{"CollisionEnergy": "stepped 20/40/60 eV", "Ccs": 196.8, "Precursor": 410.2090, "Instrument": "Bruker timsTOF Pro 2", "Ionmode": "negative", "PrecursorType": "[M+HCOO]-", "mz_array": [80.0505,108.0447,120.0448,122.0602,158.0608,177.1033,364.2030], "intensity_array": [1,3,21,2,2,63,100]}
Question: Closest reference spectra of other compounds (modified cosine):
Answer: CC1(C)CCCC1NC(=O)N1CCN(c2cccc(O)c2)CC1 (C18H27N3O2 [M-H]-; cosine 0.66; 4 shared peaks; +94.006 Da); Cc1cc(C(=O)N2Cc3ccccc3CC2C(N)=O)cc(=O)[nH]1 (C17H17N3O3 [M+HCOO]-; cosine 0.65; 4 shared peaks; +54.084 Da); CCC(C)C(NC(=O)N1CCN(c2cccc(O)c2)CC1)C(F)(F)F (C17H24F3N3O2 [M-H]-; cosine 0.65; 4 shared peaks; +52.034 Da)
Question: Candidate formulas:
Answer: C22H27N3O2 (+1.3 ppm), C19H31ClF3N (+3.0 ppm), C16H29F2N3O4 (-5.0 ppm), C19H31N3O2S (-7.9 ppm), C10H24F5N9 (+9.1 ppm); 35 CHNOPSFCl formulas within 10 ppm
Question: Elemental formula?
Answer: C22H27N3O2
Question: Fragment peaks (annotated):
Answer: 364.2030 C22H26N3O2-, 177.1033 C10H13N2O-, 120.0448 C7H6NO-, 108.0447 C6H6NO-
Question: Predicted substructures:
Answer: phenol, aniline nitrogen, urea, benzene ring, piperazine
Question: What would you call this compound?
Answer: N-[cyclobutyl(phenyl)methyl]-4-(3-hydroxyphenyl)piperazine-1-carboxamide
Question: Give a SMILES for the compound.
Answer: O=C(NC(c1ccccc1)C1CCC1)N1CCN(c2cccc(O)c2)CC1
